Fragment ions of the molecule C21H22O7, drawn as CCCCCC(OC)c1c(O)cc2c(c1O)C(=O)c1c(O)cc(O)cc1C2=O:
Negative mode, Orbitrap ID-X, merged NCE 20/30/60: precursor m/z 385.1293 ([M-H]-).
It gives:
256.036:4 283.023:12 295.023:67 309.039:5 353.101:100 385.127:19
